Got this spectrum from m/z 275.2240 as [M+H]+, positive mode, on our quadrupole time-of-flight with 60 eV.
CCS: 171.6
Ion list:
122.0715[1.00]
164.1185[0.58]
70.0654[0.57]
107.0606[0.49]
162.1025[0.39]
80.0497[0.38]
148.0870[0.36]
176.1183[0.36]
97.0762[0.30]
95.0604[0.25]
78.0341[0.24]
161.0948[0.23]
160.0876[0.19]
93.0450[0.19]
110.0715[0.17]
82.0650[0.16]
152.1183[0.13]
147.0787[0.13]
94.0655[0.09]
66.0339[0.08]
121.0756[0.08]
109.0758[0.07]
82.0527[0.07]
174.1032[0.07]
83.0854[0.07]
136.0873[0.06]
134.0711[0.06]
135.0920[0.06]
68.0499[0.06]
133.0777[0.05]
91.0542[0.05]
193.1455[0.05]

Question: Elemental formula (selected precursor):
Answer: C16H27N4+
Question: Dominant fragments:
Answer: 176.1183 C10H14N3+, 164.1185 C9H14N3+, 162.1025 C9H12N3+, 148.0870 C8H10N3+, 122.0715 C6H8N3+, 107.0606 C6H7N2+, 95.0604 C5H7N2+, 70.0654 C4H8N+
Question: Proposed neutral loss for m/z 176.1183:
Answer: C6H13N
Question: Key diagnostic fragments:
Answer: 70.0654 = pyrrolinium (proline/pyrrolidine immonium)
Question: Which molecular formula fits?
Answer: C16H26N4
Question: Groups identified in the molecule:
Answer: secondary amine; aniline nitrogen; pyrrolidine; pyrimidine
Question: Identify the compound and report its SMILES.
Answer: Cc1cc(CNC2CCCCC2)nc(N2CCCC2)n1
